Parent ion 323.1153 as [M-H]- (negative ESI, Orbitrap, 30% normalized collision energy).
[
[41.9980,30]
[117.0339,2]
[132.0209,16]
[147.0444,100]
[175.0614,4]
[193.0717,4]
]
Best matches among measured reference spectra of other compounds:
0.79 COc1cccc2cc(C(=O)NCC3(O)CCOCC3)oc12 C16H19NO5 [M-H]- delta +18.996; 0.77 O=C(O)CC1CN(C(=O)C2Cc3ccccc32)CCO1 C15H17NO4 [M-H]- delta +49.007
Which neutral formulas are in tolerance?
C17H16N4O3 (+1.0 ppm), C13H21FO8 (+1.6 ppm), C14H20ClF3N2O (+2.9 ppm); 23 CHNOPSFCl formulas within 5 ppm
Which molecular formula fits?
C17H16N4O3
Assign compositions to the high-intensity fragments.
41.9980 CNO-
Tentative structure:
c1ccc2cc(C(=O)NC3CN(c4cnccn4)C3)oc2c1OC
